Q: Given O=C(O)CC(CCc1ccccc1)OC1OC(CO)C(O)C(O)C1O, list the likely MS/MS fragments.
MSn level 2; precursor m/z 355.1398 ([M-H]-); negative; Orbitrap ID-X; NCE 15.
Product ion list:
59.0137 52 C2H3O2-
71.0137 38 C3H3O2-
87.0087 6 C3H3O3-
89.0243 100 C3H5O3-
101.0244 41 C4H5O3-
113.0244 32 C5H5O3-
119.0349 57 C4H7O4-
125.0244 2 C6H5O3-
131.0350 9 C5H7O4-
143.0349 22 C6H7O4-
149.0456 7 C5H9O5-
161.0455 20 C6H9O5-
175.0762 79 C11H11O2-
179.0559 68 C6H11O6-
355.1374 43
